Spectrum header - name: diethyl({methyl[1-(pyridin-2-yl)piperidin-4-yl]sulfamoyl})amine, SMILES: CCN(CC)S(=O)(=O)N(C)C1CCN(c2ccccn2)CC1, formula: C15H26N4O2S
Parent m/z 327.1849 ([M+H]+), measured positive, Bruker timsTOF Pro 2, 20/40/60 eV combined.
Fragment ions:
78.034 17
107.061 100
119.061 3
132.069 2
133.077 18
145.077 3
146.084 2
159.092 3
161.108 80
254.095 2
327.185 29
CCS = 170.6
